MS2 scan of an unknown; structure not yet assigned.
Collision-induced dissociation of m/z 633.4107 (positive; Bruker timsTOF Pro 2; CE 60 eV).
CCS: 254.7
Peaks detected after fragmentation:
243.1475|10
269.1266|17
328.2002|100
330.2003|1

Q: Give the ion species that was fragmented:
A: [2M+Na]+
Q: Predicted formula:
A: C17H27N3O2
Q: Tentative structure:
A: CCCNC(=O)NC(C)(C)C(=O)NCCCc1ccccc1
Q: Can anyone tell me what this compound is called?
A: 2-methyl-N-(3-phenylpropyl)-2-[(propylcarbamoyl)amino]propanamide
